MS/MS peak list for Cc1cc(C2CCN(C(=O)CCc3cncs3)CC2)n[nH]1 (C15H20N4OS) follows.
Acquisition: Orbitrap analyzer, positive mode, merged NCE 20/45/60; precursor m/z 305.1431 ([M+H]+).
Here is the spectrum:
- abundant (> 30 %): 305.143 [C15H21N4OS+],166.134 [C9H16N3+],164.118 [C9H14N3+]
- less abundant (5–30 %): 98.006 [C4H4NS+],109.076 [C6H9N2+],149.107 [C9H13N2+],95.060 [C5H7N2+],112.021 [C5H6NS+]
- low abundance (≤ 5 %): 123.092 [C7H11N2+],56.049 [C3H6N+],121.076 [C7H9N2+],137.107 [C8H13N2+],84.081 [C5H10N+],67.054 [C5H7+],85.010
